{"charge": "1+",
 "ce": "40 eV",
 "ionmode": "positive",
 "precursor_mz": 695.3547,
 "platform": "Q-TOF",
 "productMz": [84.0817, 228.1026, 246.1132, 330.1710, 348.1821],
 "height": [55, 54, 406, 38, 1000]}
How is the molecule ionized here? [2M+H]+. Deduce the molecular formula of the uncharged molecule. C19H25NO5. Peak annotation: 348.1821 C19H26NO5+; 330.1710 C19H24NO4+; 246.1132 C14H16NO3+; 228.1026 C14H14NO2+; 84.0817 C5H10N+. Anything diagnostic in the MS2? 84.0817 = tetrahydropyridinium (piperidine type). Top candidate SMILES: O=C(O)c1cccc(CC(=O)N2CCC(OCC3CCCO3)CC2)c1. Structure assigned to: 3-(2-oxo-2-{4-[(oxolan-2-yl)methoxy]piperidin-1-yl}ethyl)benzoic acid.
